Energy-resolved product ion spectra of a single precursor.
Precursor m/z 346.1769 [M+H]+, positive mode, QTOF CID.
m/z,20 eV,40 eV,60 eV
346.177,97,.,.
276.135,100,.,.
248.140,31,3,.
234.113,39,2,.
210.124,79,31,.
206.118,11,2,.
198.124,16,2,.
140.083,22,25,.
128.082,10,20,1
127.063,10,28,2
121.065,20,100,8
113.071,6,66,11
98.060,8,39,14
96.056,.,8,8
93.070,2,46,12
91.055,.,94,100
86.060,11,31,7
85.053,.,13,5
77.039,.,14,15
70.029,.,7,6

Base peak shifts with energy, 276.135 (C14H18N3O3+) first, then 91.055 (C7H7+) at the top of the ramp.
Fragments	276.135 C14H18N3O3+; 234.113 C13H16NO3+; 210.124 C10H16N3O2+; 206.118 C12H16NO2+; 198.124 C9H16N3O2+; 140.083 C6H10N3O+; 128.082 C5H10N3O+; 127.063 C6H9NO2+
Formula	C18H23N3O4
Smiles	Cc1ccc(OCC(=O)N2CCOC(c3noc(C(C)C)n3)C2)cc1
